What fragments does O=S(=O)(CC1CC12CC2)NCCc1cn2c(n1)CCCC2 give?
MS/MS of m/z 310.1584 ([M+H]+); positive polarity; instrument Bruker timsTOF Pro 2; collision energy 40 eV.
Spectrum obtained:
77.0391, int 22; 79.0547, int 53 = C6H7+; 81.0705, int 12 = C6H9+; 107.0608, int 9 = C6H7N2+;
135.0921, int 16 = C8H11N2+; 136.0997, int 100 = C8H12N2+; 137.1074, int 72 = C8H13N2+; 149.1077, int 72 = C9H13N2+;
164.1183, int 13 = C9H14N3+; 166.1343, int 15 = C9H16N3+; 173.1077, int 8; 212.0855, int 15 = C9H14N3OS+
